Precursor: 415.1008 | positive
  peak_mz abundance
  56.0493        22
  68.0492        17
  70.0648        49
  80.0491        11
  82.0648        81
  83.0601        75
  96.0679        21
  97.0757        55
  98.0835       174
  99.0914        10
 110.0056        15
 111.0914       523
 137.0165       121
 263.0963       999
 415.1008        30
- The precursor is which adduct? [M+H]+
- Formulas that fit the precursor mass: C18H18N6O2S2 (+0.6 ppm), C15H25ClFN2O4PS (-2.4 ppm), C20H16ClF5N2 (+3.2 ppm); 128 CHNOPSFCl formulas within 5 ppm
- Which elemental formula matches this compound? C18H18N6O2S2
- Which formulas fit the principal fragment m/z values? 263.0963 C12H15N4OS+; 137.0165 C6H5N2S+; 111.0914 C6H11N2+; 98.0835 C5H10N2+; 97.0757 C5H9N2+; 83.0601 C4H7N2+; 82.0648 C5H8N+; 70.0648 C4H8N+
- Suggested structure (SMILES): c1cc(-c2noc(CN3CCN(Cc4nc(-c5ccsc5)no4)CC3)n2)cs1
- MS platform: Orbitrap ID-X
- Energy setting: merged NCE 15/20/60
